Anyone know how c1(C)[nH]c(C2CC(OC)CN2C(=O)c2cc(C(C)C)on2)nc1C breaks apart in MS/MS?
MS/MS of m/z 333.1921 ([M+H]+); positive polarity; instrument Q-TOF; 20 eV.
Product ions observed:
97.0762 2
123.0920 9
147.0922 75
211.1082 7
237.1239 8
301.1666 23
333.1929 100
